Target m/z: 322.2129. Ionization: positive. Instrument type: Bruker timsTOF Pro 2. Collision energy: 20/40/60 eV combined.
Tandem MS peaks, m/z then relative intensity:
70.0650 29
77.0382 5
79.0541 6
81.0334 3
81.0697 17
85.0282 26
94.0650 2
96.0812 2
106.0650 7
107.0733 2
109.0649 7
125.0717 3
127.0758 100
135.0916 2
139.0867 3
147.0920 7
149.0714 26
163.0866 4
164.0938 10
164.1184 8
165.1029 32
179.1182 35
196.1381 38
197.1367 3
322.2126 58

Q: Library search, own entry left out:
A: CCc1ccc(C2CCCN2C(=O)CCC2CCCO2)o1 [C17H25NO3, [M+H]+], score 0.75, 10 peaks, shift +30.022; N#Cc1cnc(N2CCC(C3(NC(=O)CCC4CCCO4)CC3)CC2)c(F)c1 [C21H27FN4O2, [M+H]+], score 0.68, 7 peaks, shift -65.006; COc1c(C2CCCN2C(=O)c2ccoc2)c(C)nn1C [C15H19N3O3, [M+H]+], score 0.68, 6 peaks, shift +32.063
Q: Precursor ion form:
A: [M+H]+
Q: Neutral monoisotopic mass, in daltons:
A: 321.2052
Q: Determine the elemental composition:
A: C17H27N3O3
Q: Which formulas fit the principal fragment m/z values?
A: 179.1182 C10H15N2O+, 165.1029 C9H13N2O+, 127.0758 C7H11O2+
Q: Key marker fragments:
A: 70.0650 = pyrrolinium (proline/pyrrolidine immonium)
Q: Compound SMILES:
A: COc1c(C2CCCN2C(=O)CCC2CCCO2)c(C)nn1C
